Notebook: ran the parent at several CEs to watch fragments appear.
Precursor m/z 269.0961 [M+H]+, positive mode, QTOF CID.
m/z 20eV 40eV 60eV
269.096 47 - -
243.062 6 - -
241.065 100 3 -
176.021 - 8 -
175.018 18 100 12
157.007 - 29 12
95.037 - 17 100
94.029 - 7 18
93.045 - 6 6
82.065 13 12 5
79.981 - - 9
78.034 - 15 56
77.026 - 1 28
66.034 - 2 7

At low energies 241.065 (C10H13N2O3S+) dominates the spectrum; 95.037 (C5H5NO+) does so at high energies.
Which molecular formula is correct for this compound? C12H16N2O3S
Candidate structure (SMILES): CCOc1ccc(S(=O)(=O)NC2CC=CC2)cn1
Record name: N-(cyclopent-3-en-1-yl)-6-ethoxypyridine-3-sulfonamide
